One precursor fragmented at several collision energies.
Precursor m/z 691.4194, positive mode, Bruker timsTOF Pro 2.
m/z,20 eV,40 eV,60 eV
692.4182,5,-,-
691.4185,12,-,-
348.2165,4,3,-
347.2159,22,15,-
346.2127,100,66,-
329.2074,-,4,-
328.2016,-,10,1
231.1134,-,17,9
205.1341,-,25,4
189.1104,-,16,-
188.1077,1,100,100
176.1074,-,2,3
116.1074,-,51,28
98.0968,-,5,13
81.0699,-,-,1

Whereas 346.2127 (C19H28N3O3+) is the most intense fragment under gentle conditions, 188.1077 (C12H14NO+) prevails under harsh ones.
Adduct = [2M+H]+
Formula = C19H27N3O3
Smiles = O=C(NCc1ccc(N2CCCCC2=O)cc1)NC1CCCCC1O
